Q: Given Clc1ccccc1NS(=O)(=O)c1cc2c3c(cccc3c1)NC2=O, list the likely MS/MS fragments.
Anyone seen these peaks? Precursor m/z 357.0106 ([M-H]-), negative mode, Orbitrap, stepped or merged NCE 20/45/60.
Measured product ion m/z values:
- over 30%: 126.011, 357.009
- 5 to 30%: 125.003, 184.039, 256.062, 257.070
- up to 5%: 90.034, 166.028, 168.044, 183.031, 291.031, 293.047
